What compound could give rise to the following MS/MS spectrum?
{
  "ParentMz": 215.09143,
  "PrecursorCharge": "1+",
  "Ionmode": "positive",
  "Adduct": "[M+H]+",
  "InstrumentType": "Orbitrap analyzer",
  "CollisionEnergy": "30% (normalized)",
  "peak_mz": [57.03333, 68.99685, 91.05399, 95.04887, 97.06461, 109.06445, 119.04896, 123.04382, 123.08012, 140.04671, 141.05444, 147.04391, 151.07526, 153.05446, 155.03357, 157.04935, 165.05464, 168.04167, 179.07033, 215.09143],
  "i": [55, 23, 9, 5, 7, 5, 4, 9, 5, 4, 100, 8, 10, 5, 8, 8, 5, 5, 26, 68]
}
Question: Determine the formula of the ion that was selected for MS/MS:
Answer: C10H15O5+
Question: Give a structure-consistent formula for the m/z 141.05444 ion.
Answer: C7H9O3+
Question: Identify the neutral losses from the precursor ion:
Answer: H4O2 (two waters) to 179.07033, C3H6O2 (C3H6O2 (methyl acetate or propionic acid)) to 141.05444
Question: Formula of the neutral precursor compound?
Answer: C10H14O5
Question: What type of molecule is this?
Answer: Organoheterocyclic compounds > Pyrans > Pyranones and derivatives
Question: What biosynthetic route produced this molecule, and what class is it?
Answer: Polyketides / Cyclic polyketides
Question: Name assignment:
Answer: (-)-annularin C
Question: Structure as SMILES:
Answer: CCC(O)c1oc(=O)cc(OC)c1CO
Question: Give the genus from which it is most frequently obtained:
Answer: Annulusmagnus
